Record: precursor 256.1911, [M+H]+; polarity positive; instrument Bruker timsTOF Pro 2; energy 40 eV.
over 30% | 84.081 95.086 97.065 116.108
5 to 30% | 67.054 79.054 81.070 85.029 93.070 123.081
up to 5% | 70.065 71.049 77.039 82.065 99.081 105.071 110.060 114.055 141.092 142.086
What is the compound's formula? C14H25NO3. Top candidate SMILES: COC1CCN(C(=O)CCC2CCCCO2)CC1.
